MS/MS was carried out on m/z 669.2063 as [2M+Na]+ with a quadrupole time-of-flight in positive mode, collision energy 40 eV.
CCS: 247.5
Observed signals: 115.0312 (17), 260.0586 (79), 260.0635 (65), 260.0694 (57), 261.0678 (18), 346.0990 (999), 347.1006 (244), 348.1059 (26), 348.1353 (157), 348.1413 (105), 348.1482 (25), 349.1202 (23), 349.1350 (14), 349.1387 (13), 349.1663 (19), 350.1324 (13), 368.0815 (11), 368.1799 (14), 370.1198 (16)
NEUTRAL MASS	323.1081
FORMULA	C15H15F2N3O3
FRAGMENTS	260.0635 C13H8F2N3O+
SMILES	Cc1cc(F)c(C(=O)Nc2cnn(C(C)(C)C(=O)O)c2)cc1F
